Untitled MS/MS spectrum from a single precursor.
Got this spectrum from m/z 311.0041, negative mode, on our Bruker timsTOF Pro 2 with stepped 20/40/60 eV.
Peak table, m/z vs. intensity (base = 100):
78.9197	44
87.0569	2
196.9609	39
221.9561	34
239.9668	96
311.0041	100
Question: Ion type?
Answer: [M-H]-
Question: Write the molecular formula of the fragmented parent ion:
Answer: C12H12BrN2O3-
Question: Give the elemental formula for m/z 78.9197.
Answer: Br-
Question: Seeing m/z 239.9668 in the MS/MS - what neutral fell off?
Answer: C3H5NO
Question: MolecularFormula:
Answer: C12H13BrN2O3
Question: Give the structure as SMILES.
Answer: NC(=O)CCNC(=O)C1Cc2cc(Br)ccc2O1
